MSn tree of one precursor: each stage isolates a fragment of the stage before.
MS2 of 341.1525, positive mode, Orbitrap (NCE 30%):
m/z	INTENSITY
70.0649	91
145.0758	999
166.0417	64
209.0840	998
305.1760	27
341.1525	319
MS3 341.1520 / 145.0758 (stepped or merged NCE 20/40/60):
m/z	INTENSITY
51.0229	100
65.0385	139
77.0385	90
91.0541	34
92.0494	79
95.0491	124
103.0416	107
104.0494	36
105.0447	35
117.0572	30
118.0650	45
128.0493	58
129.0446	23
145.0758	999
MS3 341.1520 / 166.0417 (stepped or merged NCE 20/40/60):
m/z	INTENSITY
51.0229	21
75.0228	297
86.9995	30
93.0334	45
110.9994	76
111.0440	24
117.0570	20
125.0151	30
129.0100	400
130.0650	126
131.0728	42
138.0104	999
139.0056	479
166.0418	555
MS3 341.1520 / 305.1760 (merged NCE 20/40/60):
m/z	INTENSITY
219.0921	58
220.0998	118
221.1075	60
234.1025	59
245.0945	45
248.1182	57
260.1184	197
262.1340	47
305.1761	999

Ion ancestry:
C19H22ClN4+, minus C10H13ClN2 gives C9H9N2+
C19H22ClN4+, minus C10H13N3 gives C9H9ClN+
C19H22ClN4+, minus ClH gives C19H21N4+
Question: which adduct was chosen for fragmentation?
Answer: [M+H]+
Question: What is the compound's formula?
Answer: C19H21ClN4
Question: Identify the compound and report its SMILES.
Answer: Cn1c(CN2CCN(c3cccc(Cl)c3)CC2)nc2ccccc21
